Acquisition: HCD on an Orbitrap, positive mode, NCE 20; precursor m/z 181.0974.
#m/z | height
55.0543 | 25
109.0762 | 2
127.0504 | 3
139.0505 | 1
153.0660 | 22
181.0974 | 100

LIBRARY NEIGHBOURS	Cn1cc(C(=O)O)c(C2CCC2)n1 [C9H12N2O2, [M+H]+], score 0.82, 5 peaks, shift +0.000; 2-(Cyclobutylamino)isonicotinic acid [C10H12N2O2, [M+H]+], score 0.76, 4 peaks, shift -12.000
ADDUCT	[M+H]+
CANDIDATE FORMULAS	C9H12N2O2 (+1.4 ppm), C6H13FN2O3 (-5.0 ppm)
FORMULA	C9H12N2O2
FRAGMENTS	153.0660 C7H9N2O2+; 55.0543 C4H7+
NEUTRAL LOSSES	C2H4 (ethylene) to 153.0660
SMILES	Cn1ncc(C2CCC2)c1C(=O)O
